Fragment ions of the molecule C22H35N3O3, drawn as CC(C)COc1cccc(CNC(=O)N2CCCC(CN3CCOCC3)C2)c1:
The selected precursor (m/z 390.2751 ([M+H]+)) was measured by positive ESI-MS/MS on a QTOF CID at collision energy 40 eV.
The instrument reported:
**+++ (above 30% of base peak)** 100.0764 / 211.1446
**++ (5-30%)** 98.0972 / 107.0496 / 124.0765 / 163.1125 / 185.1656 / 303.2071 / 390.2761
**+ (below 5%)** 96.0813 / 260.2013
Collision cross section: 191.3
